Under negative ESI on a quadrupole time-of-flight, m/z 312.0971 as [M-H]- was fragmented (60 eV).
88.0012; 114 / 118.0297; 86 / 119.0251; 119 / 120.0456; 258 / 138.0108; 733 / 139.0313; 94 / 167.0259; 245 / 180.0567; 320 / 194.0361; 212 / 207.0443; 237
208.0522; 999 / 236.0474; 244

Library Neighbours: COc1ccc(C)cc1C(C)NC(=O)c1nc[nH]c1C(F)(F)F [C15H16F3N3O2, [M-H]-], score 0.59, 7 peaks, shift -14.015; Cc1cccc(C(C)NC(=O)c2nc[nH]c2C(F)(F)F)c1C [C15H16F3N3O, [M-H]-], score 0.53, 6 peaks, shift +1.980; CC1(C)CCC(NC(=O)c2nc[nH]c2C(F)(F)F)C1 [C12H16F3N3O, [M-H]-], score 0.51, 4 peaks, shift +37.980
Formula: C14H14F3N3O2
Precursor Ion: C14H13F3N3O2-
Smiles: COc1ccc(C(C)NC(=O)c2nc[nH]c2C(F)(F)F)cc1
Name: N-[1-(4-methoxyphenyl)ethyl]-5-(trifluoromethyl)-1H-imidazole-4-carboxamide
